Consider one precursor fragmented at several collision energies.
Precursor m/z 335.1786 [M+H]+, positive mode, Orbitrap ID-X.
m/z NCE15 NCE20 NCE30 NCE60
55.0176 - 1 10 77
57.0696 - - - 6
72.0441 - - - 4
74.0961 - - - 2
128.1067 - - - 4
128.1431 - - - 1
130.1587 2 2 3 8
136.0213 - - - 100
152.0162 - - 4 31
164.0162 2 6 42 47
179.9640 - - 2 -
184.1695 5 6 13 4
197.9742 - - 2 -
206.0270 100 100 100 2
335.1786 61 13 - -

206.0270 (C10H8NO2S+) is most intense at low collision energy but is overtaken by 136.0213 (C7H6NS+) at high collision energy.
formula: C18H26N2O2S
smiles: CCCCN(CCCC)C(=O)CCn1c(=O)sc2ccccc21
